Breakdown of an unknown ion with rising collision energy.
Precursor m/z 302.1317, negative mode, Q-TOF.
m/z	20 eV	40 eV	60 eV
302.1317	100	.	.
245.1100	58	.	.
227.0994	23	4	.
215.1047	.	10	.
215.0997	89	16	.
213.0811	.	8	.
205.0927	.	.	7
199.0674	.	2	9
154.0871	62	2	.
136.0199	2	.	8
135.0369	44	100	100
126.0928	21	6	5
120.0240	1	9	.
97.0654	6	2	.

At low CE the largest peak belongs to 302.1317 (C16H17FN3O2-); by high CE, 135.0369 (C7H4FN2-) is largest.
Give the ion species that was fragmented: [M-H]-. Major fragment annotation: 245.1100 C14H14FN2O-, 227.0994 C14H12FN2-, 215.0997 C13H12FN2-, 154.0871 C8H12NO2-, 135.0369 C7H4FN2-, 126.0928 C7H12NO-. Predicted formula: C16H18FN3O2. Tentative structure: CNC(=O)C12CCOCC1CN(c1ccc(F)cc1C#N)C2.
